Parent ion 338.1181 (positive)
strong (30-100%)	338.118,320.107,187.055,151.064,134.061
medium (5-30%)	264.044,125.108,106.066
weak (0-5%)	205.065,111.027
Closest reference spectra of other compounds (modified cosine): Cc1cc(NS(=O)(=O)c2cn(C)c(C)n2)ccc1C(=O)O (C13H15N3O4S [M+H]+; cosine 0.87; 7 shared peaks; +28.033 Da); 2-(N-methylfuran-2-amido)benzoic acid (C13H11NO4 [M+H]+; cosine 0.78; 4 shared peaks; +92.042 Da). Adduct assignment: [M+H]+. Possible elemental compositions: C23H15NO2 (+1.6 ppm), C15H19N3O4S (+3.5 ppm), C13H16FN7OS (-3.8 ppm), C14H22Cl2FN3O (-4.7 ppm); 67 CHNOPSFCl formulas within 10 ppm. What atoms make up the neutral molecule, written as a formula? C15H19N3O4S. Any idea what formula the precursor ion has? C15H20N3O4S+. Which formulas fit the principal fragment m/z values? 320.107 C15H18N3O3S+; 151.064 C8H9NO2+; 134.061 C8H8NO+. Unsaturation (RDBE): 8. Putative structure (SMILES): n1cn(CC(C)C)cc1S(=O)(=O)Nc1cccc(C(=O)O)c1C. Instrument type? Bruker timsTOF Pro 2. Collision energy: 20 eV. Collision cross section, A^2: 176.6.
